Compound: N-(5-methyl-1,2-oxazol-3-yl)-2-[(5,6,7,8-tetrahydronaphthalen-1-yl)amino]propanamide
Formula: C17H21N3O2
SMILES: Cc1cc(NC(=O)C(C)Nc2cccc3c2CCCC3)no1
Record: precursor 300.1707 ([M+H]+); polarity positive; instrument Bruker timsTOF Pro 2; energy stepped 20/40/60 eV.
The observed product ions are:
Major: 174.1283
Moderate: 144.0814 / 145.0887 / 202.1231 / 130.0657 / 132.0812
Minor: 159.1046 / 91.0546 / 147.1042 / 99.0555 / 119.0733 / 118.0656
CCS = 173.4
